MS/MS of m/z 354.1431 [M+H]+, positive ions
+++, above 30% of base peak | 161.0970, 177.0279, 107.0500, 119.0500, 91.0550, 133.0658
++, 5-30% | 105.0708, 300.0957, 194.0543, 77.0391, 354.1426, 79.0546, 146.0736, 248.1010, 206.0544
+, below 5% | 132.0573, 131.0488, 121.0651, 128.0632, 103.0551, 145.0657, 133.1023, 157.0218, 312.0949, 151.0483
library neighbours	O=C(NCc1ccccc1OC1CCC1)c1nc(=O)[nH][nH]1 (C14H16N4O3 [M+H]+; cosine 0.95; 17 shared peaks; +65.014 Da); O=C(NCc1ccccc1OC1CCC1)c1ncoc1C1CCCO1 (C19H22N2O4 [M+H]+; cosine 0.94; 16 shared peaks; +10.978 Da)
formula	C17H18F3N3O2
smiles	O=C(NCc1ccccc1OC1CCC1)c1cnn(CC(F)(F)F)c1
instrument	Bruker timsTOF Pro 2
collision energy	20/40/60 eV combined
ccs	182.6
